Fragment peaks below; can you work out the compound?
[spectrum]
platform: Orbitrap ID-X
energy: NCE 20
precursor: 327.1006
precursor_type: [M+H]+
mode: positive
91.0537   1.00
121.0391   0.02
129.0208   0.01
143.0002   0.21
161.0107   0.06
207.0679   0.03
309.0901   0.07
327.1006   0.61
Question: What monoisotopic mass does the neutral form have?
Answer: 326.0934
Question: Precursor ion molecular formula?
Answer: C17H16ClN4O+
Question: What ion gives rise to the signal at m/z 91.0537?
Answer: C7H7+
Question: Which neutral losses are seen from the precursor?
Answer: H2O (water) to 309.0901
Question: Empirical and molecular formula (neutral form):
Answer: C17H15ClN4O
Question: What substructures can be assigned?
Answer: amide, benzene ring, pyridine, pyrazole, aryl chloride
Question: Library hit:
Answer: N-benzyl-4-chloro-1-methyl-N-(2-pyridinyl)-1H-pyrazole-3-carboxamide
Question: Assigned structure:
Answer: c1(Cl)cn(C)nc1C(=O)N(Cc1ccccc1)c1ccccn1
